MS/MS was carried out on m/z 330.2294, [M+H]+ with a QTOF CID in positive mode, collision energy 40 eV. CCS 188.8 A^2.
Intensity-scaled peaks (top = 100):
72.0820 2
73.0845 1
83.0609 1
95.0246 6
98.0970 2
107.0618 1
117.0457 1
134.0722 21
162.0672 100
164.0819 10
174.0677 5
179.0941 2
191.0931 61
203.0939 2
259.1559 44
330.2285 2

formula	C18H27N5O
smiles	CC1(N2CCCC2)CCN(C(=O)c2cnc(C3CC3)nc2N)CC1
